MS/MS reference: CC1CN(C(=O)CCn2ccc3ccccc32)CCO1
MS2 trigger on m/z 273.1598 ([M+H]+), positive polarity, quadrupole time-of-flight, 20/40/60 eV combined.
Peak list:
masses = [70.029,77.039,84.081,102.092,103.054,128.050,128.071,130.065,132.080,156.102,172.076,273.161]
heights = [6,9,2,21,12,4,6,100,6,32,4,38]
Collision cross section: 165.5
